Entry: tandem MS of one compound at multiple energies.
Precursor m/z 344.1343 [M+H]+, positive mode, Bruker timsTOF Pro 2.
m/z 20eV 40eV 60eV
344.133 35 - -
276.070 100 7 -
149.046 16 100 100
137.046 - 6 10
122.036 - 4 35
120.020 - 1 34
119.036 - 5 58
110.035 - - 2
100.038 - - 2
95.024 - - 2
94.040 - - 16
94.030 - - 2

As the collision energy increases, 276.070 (C9H9F3N5O2+) gives way to 149.046 (C6H5N4O+) as the dominant ion.
fragments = 276.070 C9H9F3N5O2+; 149.046 C6H5N4O+; 120.020 C5H2N3O+; 119.036 C5H3N4+
formula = C14H16F3N5O2
smiles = O=C(Cn1[nH]cc2c(=O)ncnc1-2)N(CC(F)(F)F)C1CCCC1
